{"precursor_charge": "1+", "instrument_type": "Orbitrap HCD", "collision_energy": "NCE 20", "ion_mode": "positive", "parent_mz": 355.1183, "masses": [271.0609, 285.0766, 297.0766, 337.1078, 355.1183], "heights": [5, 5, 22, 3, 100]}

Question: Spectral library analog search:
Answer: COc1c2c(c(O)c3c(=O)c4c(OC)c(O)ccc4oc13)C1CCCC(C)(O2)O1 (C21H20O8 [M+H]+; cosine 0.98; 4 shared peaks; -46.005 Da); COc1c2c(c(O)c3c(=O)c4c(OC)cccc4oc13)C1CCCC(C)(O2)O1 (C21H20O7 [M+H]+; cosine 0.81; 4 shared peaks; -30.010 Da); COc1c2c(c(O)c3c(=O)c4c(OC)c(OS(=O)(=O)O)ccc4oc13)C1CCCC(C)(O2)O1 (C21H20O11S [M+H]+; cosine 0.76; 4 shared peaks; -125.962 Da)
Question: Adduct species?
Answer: [M+H]+
Question: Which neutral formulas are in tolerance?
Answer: C13H24ClN2O5P (-0.3 ppm), C20H18O6 (+1.9 ppm), C15H20Cl2N6 (-4.6 ppm); 47 CHNOPSFCl formulas within 5 ppm
Question: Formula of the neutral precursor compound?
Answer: C20H18O6
Question: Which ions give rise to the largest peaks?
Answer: 297.0766 C17H13O5+; 285.0766 C16H13O5+; 271.0609 C15H11O5+
Question: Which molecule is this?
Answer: Chaetoxanthone B
Question: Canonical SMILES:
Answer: COc1cccc2oc3cc4c(c(O)c3c(=O)c12)C1CCCC(C)(O4)O1
